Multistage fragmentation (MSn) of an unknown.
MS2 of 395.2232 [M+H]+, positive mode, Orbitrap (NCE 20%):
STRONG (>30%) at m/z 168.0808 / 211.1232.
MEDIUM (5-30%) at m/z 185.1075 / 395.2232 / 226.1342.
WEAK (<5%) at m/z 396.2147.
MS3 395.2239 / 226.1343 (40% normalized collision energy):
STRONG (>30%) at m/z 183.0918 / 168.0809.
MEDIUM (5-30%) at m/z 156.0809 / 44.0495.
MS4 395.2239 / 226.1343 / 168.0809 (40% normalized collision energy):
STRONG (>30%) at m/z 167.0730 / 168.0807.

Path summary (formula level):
C26H27N4+, minus C12H11N gives C14H16N3+, minus C2H6N2 gives C12H10N+
FORMULA	C26H26N4
SMILES	c1ccc(-c2ccc(CNCCNCc3ccc(-c4ccccn4)cc3)cc2)nc1
